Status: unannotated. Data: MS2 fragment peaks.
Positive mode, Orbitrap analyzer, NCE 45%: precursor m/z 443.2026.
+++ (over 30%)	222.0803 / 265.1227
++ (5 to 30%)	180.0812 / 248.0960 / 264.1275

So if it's [M+H]+, the molecule itself is 443.2026 - 1.0073 = 442.1953 Da.
My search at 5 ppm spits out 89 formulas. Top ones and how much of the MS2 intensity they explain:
C15H27N10O4P -0.3 ppm, 100%
C22H27FN6OS +0.5 ppm, 100%
C24H31ClN4S -1.1 ppm, 100%
C20H29F2N4O3P +1.8 ppm, 100%
C26H32Cl2N2 +2.4 ppm, 100%
The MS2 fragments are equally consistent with C22H27FN6OS and with C26H32Cl2N2; C22H27FN6OS is the formula (+0.5 ppm, RDBE 12).
Main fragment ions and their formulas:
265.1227 C11H17N6S+, loss of C11H11FO
264.1275 C12H18N5S+, loss of C10H10FNO
248.0960 C11H14N5S+, loss of C11H14FNO
222.0803 C9H12N5S+, loss of C13H16FNO
Spectrum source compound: C1CCCN1c1nc(SC(C)C)nc2c1cnn2CCNC(=O)Cc1ccc(F)cc1, C22H27FN6OS.
